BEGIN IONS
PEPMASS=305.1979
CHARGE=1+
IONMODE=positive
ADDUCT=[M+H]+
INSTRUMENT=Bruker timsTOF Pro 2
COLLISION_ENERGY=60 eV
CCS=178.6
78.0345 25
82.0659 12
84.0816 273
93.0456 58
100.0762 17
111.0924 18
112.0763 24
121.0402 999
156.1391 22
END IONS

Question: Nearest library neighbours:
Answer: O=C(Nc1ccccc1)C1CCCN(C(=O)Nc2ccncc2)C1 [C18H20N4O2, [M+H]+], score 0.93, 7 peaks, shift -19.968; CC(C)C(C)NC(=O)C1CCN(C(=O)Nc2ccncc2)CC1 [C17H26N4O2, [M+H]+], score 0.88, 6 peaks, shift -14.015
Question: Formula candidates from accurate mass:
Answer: C9H24N10S (0.0 ppm), C16H24N4O2 (+2.3 ppm), C11H24F4N4O (+6.6 ppm), C15H28O6 (+6.7 ppm), C13H28N4O2S (-8.8 ppm); 12 CHNOPSFCl formulas within 10 ppm
Question: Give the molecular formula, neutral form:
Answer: C16H24N4O2
Question: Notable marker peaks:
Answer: 84.0816 = tetrahydropyridinium (piperidine type)
Question: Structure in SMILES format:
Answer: CC(C)CNC(=O)C1CCCN(C(=O)Nc2ccncc2)C1
Question: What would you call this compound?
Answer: N3-(2-methylpropyl)-N1-(pyridin-4-yl)piperidine-1,3-dicarboxamide
